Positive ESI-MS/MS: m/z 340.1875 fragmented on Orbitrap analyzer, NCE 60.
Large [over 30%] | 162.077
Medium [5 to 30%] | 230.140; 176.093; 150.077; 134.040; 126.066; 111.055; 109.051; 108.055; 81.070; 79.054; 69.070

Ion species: [M+H]+
Which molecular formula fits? C17H21N7O
Detected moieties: piperidine; pyrimidine
Structure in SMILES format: Cc1cc(OCC2CCN(c3cc(C)nc4ncnn34)CC2)ncn1
